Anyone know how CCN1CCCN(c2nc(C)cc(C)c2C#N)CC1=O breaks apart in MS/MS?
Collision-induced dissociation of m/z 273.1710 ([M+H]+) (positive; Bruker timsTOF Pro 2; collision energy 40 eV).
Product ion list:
72.0810:28[C4H10N+] 84.0809:16[C5H10N+] 86.0965:32[C5H12N+] 133.0763:13[C8H9N2+] 160.0874:22[C9H10N3+] 162.1033:24[C9H12N3+] 174.1033:100[C10H12N3+] 188.1190:20[C11H14N3+]
Collision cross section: 161.6
